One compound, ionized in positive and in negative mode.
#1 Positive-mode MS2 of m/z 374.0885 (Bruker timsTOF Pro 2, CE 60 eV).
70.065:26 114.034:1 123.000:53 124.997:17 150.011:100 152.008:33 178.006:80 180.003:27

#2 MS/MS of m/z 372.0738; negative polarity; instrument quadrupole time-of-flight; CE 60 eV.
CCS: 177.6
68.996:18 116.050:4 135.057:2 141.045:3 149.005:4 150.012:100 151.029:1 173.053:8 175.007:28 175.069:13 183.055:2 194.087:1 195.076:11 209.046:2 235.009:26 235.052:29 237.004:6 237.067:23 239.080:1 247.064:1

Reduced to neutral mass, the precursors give 373.0812 from 374.0885 as [M+H]+; 373.0811 from 372.0738 as [M-H]-.
Deduce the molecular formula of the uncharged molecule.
C16H15ClF3N3O2
Assign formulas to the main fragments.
from the [M-H]- precursor, 237.067 C14H9N2O2-, 235.052 C14H7N2O2-, 175.069 C7H9F2N2O-, 175.007 C9H4ClN2-, 68.996 CF3-
Translate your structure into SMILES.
C(=O)(c1[nH]c2ccccc2c1Cl)N1CCCC1C(=O)NCC(F)(F)F
Best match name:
1-(3-chloro-1H-indole-2-carbonyl)-N-(2,2,2-trifluoroethyl)pyrrolidine-2-carboxamide
